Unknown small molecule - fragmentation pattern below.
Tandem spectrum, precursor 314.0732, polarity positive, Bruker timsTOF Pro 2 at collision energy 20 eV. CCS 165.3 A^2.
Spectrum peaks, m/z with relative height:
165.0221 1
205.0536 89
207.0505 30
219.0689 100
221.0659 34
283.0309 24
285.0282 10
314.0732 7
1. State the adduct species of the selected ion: [M+H]+
2. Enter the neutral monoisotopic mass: 313.0652
3. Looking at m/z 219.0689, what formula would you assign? C12H12ClN2+
4. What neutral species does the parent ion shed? CH5N (methylamine) to 283.0309
5. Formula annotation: C13H16ClN3O2S
6. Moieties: aniline nitrogen; nitrile; sulfonamide; benzene ring; pyrrolidine; aryl chloride
7. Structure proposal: CNS(=O)(=O)CC1CCCN1c1ccc(Cl)cc1C#N
